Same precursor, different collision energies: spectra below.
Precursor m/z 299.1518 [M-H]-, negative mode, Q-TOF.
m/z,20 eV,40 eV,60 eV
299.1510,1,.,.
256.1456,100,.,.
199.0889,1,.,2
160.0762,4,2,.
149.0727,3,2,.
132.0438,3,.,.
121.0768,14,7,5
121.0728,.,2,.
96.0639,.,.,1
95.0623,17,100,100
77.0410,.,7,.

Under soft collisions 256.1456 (C15H18N3O-) leads; under hard collisions 95.0623 (C5H7N2-) leads.
Interpreted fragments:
256.1456 C15H18N3O-, 121.0768 C7H9N2-, 95.0623 C5H7N2-
Predicted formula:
C16H20N4O2
Top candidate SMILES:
Cc1cc(C)n(C(C)C(=O)NC(C(N)=O)c2ccccc2)n1
